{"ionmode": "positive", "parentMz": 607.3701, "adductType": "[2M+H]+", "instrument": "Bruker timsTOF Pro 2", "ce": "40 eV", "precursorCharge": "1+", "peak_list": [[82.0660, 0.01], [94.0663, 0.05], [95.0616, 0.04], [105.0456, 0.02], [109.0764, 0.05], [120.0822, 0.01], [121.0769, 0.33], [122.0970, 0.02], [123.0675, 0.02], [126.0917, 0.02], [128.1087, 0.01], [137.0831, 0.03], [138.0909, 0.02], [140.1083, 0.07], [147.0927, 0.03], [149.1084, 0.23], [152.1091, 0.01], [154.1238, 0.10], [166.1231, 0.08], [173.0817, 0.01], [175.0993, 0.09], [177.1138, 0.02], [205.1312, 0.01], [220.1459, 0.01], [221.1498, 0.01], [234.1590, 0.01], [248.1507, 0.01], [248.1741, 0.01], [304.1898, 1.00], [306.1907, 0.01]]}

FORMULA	C14H21N7O
RDBE	8
SMILES	CC1CN(C2CCN(c3ccc4nnnn4n3)CC2)CCO1
NAME	2-methyl-4-(1-{[1,2,3,4]tetrazolo[1,5-b]pyridazin-6-yl}piperidin-4-yl)morpholine
